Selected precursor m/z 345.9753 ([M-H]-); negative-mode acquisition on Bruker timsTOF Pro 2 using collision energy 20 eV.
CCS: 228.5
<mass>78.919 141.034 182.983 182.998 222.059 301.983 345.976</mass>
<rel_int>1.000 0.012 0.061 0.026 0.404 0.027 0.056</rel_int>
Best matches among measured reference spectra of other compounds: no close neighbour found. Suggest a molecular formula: C12H14BrNO4S. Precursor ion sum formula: C12H13BrNO4S-. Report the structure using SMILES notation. Cc1ccc(S(=O)(=O)NC2(CC(=O)O)CC2)c(Br)c1.
